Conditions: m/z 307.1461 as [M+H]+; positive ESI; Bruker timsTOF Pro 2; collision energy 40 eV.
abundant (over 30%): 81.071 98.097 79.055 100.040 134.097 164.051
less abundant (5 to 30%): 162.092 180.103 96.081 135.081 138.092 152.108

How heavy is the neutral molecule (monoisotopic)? 306.1380. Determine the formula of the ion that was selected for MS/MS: C16H20FN2O3+. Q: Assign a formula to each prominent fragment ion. 164.051 C9H7FNO+, 162.092 C10H12NO+, 98.097 C6H12N+. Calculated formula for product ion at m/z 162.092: C10H12NO+. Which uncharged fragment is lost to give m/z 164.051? C7H13NO2. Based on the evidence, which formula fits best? C16H19FN2O3. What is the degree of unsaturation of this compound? 8. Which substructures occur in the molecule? amide; phenol; benzene ring; aryl fluoride. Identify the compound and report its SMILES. CC(C)(C)c1cnc(CCC(=O)Nc2ccc(O)cc2F)o1.
